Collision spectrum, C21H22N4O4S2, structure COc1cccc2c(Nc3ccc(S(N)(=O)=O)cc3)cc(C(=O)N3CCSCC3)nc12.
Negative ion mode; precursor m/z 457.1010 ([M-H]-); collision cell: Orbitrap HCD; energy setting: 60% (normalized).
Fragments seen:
# large
249.0901	312.0438	313.0516
# medium
77.9650	233.0711	234.0788	235.0867	314.0595	318.1128	328.0374	328.0754	383.0807
